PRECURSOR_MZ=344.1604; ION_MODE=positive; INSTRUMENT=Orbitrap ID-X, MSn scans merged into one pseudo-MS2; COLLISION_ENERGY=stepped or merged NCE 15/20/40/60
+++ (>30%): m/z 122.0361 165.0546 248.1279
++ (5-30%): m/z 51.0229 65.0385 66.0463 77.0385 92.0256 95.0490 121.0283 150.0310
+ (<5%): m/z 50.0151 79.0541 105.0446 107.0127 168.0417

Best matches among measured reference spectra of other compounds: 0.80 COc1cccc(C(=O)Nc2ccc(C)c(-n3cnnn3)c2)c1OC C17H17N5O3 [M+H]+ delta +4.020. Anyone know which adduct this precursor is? [M+H]+. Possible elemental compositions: C18H21N3O4 (-0.2 ppm), C10H25N5O6S (+1.7 ppm), C14H25F3NO3P (+2.1 ppm), C13H21F4N3O3 (+3.6 ppm), C19H17N7 (-4.1 ppm); 27 CHNOPSFCl formulas within 5 ppm. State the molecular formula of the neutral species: C18H21N3O4. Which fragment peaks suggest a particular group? 77.0385 = phenyl. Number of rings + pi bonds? 10. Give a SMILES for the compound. COc1cccc(C(=O)N2CCCC(Oc3cccnn3)C2)c1OC.
